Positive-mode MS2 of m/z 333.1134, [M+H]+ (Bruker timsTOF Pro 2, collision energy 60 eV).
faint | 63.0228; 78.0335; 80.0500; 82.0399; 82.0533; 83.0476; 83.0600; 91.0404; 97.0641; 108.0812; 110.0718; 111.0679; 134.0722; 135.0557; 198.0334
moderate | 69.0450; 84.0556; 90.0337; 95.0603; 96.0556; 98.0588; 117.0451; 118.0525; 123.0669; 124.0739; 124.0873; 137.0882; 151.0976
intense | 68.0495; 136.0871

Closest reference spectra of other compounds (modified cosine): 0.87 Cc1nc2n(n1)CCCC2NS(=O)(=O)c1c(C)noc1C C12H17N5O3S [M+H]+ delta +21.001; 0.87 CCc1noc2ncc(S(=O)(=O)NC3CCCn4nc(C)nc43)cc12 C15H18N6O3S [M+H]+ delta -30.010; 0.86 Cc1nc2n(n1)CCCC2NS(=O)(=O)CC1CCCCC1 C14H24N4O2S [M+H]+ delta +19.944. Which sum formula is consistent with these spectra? C14H16N6O2S. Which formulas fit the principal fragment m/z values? 136.0871 C7H10N3+; 118.0525 C7H6N2+; 68.0495 C4H6N+. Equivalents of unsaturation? 10. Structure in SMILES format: Cc1nc2n(n1)CCCC2NS(=O)(=O)c1cnc(C)c(C#N)c1. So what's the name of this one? 5-cyano-6-methyl-N-{2-methyl-5H,6H,7H,8H-[1,2,4]triazolo[1,5-a]pyridin-8-yl}pyridine-3-sulfonamide.
